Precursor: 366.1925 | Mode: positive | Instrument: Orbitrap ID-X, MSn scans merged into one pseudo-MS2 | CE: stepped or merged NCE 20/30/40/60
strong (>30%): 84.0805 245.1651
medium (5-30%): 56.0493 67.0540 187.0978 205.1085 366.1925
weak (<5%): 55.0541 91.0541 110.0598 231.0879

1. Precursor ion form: [M+H]+
2. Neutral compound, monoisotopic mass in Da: 365.1852
3. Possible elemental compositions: C20H23N5O2 (+0.1 ppm), C11H25FN9O2P (-0.2 ppm), C17H27ClF3N3 (+1.8 ppm), C15H23F4N5O (+3.7 ppm), C17H29F2NO3S (+4.4 ppm); 21 CHNOPSFCl formulas within 5 ppm
4. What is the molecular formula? C20H23N5O2
5. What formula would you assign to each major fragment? 245.1651 C15H21N2O+; 205.1085 C10H13N4O+; 187.0978 C10H11N4+; 84.0805 C5H10N+; 56.0493 C3H6N+
6. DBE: 12
7. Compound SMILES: N#Cc1nccnc1OC1CCCN(C(=O)NCCCc2ccccc2)C1
